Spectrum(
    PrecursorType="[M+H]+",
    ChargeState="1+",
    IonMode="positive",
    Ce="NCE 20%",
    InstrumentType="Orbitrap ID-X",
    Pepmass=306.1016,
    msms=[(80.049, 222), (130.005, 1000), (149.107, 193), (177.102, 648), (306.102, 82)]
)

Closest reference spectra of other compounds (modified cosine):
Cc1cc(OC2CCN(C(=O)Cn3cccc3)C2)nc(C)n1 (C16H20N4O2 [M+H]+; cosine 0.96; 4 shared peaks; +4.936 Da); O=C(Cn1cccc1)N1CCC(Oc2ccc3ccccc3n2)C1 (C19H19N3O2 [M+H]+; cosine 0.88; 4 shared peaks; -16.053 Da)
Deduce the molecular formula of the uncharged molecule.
C15H16ClN3O2
Can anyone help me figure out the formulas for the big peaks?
177.102 C10H13N2O+, 149.107 C9H13N2+, 130.005 C5H5ClNO+, 80.049 C5H6N+
Degree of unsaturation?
9
Any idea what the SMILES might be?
O=C(Cn1cccc1)N1CCC(Oc2ccncc2Cl)C1
